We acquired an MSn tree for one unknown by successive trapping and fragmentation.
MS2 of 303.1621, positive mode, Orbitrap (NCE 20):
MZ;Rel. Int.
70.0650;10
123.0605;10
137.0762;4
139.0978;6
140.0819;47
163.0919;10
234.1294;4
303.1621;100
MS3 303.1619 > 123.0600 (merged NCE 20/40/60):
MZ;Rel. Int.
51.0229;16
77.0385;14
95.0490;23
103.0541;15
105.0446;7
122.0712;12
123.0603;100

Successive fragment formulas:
C16H20FN4O+ -(C8H12N4O)-> C8H8F+
{"adduct": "[M+H]+", "formula": "C16H19FN4O", "smiles": "Cc1cc(CCC(=O)N2CC(Cn3ccnn3)C2)ccc1F"}
